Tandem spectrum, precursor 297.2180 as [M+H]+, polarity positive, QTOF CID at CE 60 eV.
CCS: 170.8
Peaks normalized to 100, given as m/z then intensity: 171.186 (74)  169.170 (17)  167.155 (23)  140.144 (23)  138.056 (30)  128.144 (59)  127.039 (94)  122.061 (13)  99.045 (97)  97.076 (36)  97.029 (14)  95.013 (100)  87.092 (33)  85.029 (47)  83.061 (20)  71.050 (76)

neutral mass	296.2100
precursor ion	C16H29N2O3+
fragments	127.039 C6H7O3+, 99.045 C5H7O2+, 95.013 C5H3O2+
formula	C16H28N2O3
rdbe	4
groups	ester; amide; methoxy; tertiary amine; piperazine
name	methyl 2-[4-(3,3-dimethylbutyl)piperazine-1-carbonyl]cyclopropane-1-carboxylate
smiles	COC(=O)C1CC1C(=O)N1CCN(CCC(C)(C)C)CC1
